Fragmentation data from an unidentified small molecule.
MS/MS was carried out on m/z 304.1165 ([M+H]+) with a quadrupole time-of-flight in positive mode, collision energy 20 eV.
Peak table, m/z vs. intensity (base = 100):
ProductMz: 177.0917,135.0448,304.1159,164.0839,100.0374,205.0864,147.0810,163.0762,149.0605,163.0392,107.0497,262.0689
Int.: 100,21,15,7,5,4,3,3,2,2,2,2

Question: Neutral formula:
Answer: C14H16F3NO3
Question: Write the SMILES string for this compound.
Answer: CC1(C)Cc2cccc(OCC(=O)NCC(F)(F)F)c2O1
